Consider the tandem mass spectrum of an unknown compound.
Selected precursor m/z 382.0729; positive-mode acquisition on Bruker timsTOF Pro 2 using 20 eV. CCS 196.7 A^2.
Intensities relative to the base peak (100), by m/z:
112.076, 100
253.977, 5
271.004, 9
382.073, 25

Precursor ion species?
[M+H]+
How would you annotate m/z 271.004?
C11H9Cl2N2O2+
Neutral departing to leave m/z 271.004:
C6H9NO
Formula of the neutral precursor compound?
C17H17Cl2N3O3
Sum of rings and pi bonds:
10
Which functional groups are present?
amide; lactam; benzene ring; aryl chloride
Report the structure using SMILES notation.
Cc1oc(-c2ccc(Cl)c(Cl)c2)nc1C(=O)NC1CCN(C)C(=O)C1
